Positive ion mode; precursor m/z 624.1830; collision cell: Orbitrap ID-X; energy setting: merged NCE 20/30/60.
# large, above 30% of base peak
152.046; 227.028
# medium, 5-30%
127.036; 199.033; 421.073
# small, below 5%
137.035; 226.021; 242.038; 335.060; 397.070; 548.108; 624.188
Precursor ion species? [M+H]+
Exact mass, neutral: 623.1762
Formulas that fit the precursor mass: C29H27F2N7O5S (-0.8 ppm), C28H31ClN9O2PS (+1.6 ppm), C30H38ClNO7S2 (-3.4 ppm), C22H31ClF5N5O8 (-3.9 ppm); 425 CHNOPSFCl formulas within 5 ppm
Anyone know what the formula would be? C29H27F2N7O5S
Exercise: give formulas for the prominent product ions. 127.036 C7H5F2+
Determine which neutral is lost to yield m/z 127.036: C22H23N7O5S
Into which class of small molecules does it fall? N-phenylureas
What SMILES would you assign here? c12c(CN(C)C)c(-c3ccc(NC(=O)NOC)cc3)sc1n(Cc1c(F)cccc1F)c(=O)n(-c1ccc(OC)nn1)c2=O
Library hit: Relugolix
